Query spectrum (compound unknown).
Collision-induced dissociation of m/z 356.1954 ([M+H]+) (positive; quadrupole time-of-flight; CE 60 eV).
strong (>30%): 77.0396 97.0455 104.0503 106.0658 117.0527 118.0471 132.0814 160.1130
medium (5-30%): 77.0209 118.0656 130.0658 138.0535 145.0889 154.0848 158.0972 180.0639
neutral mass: 355.1871
precursor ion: C18H25F3N3O+
fragments: 180.0639 C7H9F3NO+; 138.0535 C5H7F3N+; 118.0471 C5H6F2N+; 117.0527 C6H7F2+; 77.0209 C3H3F2+
formula: C18H24F3N3O
rdbe: 7
groups: aniline nitrogen, urea, benzene ring, piperidine, trifluoromethyl
smiles: O=C(NC1CCN(c2ccccc2)CC1)N1CCC(C(F)(F)F)CC1
